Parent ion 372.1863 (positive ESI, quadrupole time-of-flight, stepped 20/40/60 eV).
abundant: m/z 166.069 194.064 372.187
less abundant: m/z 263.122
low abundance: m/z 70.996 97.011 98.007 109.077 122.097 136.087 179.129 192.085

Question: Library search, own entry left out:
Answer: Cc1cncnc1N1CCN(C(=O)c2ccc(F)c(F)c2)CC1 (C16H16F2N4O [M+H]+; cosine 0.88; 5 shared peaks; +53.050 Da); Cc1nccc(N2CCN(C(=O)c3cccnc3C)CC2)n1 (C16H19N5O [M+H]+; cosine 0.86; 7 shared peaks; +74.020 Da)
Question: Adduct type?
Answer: [M+H]+
Question: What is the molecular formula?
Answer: C19H25N5OS
Question: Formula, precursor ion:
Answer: C19H26N5OS+
Question: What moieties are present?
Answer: amide, piperazine, thiazole, pyrimidine
Question: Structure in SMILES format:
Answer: Cc1nccc(N2CCN(C(=O)c3sc(C4CCCC4)nc3C)CC2)n1
